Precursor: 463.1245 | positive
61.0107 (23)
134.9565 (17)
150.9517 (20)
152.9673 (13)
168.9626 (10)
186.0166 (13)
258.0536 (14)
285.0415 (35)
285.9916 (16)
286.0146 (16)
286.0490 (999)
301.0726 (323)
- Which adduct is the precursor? [M+H]+
- Elemental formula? C22H22O11
- Formula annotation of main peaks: 301.0726 C16H13O6+; 286.0490 C15H10O6+; 285.0415 C15H9O6+
- Class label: Isoflavonoids
- Biosynthetic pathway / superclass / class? Shikimates and Phenylpropanoids / Isoflavonoids
- Which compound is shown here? Tectoridin
- Suggested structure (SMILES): COc1c(OC2OC(CO)C(O)C(O)C2O)cc2occ(-c3ccc(O)cc3)c(=O)c2c1O
- Where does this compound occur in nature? Iris domestica, Iris tectorum, Pueraria montana, Iris spuria and 8 more
- Which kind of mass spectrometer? Orbitrap ID-X
- Energy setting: 60% (normalized)
